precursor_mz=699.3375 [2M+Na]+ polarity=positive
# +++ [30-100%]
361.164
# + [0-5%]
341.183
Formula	C19H22N4O2
Rdbe	11
Instrument	Bruker timsTOF Pro 2
Collision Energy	40 eV
Ccs	278.2
